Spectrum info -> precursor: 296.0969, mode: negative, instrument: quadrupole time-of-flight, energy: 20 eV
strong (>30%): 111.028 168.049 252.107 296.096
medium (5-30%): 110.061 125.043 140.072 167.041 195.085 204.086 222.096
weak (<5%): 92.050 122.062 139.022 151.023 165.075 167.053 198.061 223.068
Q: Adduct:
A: [M-H]-
Q: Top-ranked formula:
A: C14H19NO4S
Q: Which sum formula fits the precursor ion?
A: C14H18NO4S-
Q: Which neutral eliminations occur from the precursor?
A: CO2 (carbon dioxide) to 252.107
Q: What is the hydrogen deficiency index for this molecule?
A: 6
Q: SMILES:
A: CCc1ccc(C(=O)N(CC(=O)O)C2CCOCC2)s1
Q: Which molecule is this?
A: 2-[1-(5-ethylthiophen-2-yl)-N-(oxan-4-yl)formamido]acetic acid
